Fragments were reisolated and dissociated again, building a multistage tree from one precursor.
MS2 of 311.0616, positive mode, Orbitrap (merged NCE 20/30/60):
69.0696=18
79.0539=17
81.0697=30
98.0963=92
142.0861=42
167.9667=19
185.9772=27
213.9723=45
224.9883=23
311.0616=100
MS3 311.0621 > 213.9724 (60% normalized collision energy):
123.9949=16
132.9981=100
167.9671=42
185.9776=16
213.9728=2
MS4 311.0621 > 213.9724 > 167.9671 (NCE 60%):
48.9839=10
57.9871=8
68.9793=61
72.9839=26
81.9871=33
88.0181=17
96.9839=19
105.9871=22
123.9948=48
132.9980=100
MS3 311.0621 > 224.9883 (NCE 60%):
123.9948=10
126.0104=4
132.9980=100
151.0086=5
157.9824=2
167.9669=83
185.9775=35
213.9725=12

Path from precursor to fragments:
C14H16ClN2O2S+ -(C5H10O)-> C9H6ClN2OS+
1. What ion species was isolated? [M+H]+
2. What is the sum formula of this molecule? C14H15ClN2O2S
3. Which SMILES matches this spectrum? O=C(c1nc2cc(Cl)ccc2s1)N1CCC(CO)CC1
